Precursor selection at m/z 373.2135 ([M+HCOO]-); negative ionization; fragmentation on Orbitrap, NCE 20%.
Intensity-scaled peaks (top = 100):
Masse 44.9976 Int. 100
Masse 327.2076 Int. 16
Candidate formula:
C20H28N2O2
Write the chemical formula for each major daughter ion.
327.2076 C20H27N2O2-
Structure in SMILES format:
Cc1ccc(CN2CC(C(=O)NC3CCCCCC3)CC2=O)cc1
